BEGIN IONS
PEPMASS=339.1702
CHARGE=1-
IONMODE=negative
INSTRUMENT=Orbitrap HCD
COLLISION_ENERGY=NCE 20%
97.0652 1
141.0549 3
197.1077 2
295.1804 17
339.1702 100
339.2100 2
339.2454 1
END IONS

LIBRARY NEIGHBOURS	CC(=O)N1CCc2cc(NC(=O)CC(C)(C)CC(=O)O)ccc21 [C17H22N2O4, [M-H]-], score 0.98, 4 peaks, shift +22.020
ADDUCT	[M-H]-
FORMULA	C20H24N2O3
FRAGMENTS	295.1804 C19H23N2O-; 141.0549 C7H9O3-
NEUTRAL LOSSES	CO2 (carbon dioxide) to 295.1804
SMILES	CC(C)(CC(=O)O)CC(=O)Nc1cccc(CCc2ccncc2)c1
NAME	3,3-dimethyl-5-oxo-5-{3-[2-(4-pyridinyl)ethyl]anilino}pentanoic acid
